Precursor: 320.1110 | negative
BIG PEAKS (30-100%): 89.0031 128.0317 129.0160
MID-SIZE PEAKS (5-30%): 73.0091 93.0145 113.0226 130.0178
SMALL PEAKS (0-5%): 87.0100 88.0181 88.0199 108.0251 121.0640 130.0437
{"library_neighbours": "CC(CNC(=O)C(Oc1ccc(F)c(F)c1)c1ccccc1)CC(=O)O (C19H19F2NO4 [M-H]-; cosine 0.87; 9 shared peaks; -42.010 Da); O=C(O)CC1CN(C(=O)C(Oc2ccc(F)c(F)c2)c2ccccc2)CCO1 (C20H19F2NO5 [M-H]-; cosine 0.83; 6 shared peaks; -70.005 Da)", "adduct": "[M-H]-", "formula": "C17H17F2NO3", "precursor_ion": "C17H16F2NO3-", "fragments": "129.0160 C6H3F2O-, 113.0226 C6H3F2-, 93.0145 C6H2F-, 89.0031 C6HO-", "rdbe": "9", "groups": "amide; methoxy; benzene ring; aryl fluoride", "smiles": "COCc1cccc(CNC(=O)COc2cc(F)cc(F)c2)c1", "instrument": "Bruker timsTOF Pro 2", "collision_energy": "60 eV", "ccs": "175.1"}
